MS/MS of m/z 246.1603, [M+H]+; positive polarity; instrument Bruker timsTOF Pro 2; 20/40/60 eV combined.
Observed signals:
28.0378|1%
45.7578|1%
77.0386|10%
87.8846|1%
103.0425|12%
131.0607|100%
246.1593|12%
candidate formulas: C14H19N3O (+0.9 ppm), C11H20FN3O2 (-3.8 ppm), C13H24ClNO (-6.6 ppm); 6 CHNOPSFCl formulas within 10 ppm
formula: C14H19N3O
groups: amide; aniline nitrogen; nitrile; benzene ring
smiles: CCC(C)(C)NC(=O)CNc1ccc(C#N)cc1
name: 2-[(4-cyanophenyl)amino]-N-(2-methylbutan-2-yl)acetamide
